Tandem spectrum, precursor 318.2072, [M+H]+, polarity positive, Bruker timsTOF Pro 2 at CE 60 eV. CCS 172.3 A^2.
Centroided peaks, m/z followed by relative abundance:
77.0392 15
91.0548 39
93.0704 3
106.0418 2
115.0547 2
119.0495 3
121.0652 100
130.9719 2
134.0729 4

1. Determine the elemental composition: C19H27NO3
2. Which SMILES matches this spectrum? COc1ccc(CC(C)N(C)C(=O)C2CC23CCOCC3)cc1
3. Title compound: N-[1-(4-methoxyphenyl)propan-2-yl]-N-methyl-6-oxaspiro[2.5]octane-1-carboxamide
